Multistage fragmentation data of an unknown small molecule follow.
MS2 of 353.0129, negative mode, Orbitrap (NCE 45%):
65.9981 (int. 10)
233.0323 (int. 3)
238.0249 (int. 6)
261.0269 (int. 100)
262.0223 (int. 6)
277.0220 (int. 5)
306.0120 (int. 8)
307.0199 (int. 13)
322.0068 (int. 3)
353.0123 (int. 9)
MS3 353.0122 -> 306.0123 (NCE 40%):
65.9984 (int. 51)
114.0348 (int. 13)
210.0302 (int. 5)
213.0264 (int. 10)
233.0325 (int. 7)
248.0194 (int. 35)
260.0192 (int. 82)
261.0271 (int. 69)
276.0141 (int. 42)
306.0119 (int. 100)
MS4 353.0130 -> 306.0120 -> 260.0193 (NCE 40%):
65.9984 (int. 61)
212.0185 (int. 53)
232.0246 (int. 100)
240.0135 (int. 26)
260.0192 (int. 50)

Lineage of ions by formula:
C13H4F3N4O5- -(HNO2)-> C13H3F3N3O3- -(NO2)-> C13H3F3N2O-
- PRECURSOR_TYPE: [M-H]-
- Neutral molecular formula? C13H5F3N4O5
- Compound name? SynuClean-D
- Molecular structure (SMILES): c1(C(F)(F)F)c([N+](=O)[O-])c(-c2cccc([N+](=O)[O-])c2)[nH]c(=O)c1C#N
